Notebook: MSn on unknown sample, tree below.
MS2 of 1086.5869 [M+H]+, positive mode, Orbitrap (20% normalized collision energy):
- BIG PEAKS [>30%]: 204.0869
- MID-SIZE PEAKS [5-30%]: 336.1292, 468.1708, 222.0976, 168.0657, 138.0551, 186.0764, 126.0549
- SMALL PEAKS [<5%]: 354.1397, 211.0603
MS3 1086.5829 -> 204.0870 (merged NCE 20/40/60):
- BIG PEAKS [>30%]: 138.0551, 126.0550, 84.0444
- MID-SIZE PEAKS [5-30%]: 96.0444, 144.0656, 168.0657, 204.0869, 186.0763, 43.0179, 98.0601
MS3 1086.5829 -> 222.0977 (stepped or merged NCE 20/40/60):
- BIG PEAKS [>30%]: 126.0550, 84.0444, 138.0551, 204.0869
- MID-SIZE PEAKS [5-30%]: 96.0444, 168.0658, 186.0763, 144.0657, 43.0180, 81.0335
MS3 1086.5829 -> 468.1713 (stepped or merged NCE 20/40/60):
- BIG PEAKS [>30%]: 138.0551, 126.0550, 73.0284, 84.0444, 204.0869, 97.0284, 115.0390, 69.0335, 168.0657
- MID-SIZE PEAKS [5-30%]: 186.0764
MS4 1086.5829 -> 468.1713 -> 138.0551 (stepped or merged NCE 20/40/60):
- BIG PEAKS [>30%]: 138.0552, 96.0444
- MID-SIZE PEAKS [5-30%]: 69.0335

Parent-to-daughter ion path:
C54H88NO21+ -(C36H58O8)-> C18H30NO13+
- Composition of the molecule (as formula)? C54H87NO21
- Is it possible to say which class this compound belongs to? Lipids and lipid-like molecules > Prenol lipids > Terpene glycosides
- Any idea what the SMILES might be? CC(=O)NC1C(OC2CCC3(C)C(CCC4(C)C3CC=C3C5CC(C)(C)CCC5(C(=O)OC5OC(CO)C(O)C(O)C5O)CCC34C)C2(C)C)OC(COC2OCC(O)C(O)C2OC2OCC(O)C(O)C2O)C(O)C1O
